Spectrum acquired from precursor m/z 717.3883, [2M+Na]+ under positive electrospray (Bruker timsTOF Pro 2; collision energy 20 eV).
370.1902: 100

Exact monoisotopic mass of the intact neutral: 347.1998
Write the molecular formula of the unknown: C22H25N3O
Interpreted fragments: 370.1902 C22H25N3NaO+
